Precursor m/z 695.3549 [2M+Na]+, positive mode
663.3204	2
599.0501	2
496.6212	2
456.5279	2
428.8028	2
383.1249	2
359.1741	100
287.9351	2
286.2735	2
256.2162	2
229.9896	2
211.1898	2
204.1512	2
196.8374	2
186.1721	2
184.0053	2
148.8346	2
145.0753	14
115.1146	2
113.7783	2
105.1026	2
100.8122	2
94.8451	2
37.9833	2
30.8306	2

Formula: C21H24N2O2
Composition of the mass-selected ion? C42H48N4NaO4+
Annotated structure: c1c(C)c(C)cc2c1C1(CCO2)CC1C(=O)NC(C)c1ccccn1
Which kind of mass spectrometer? Bruker timsTOF Pro 2
CE: stepped 20/40/60 eV
Collision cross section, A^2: 274.6
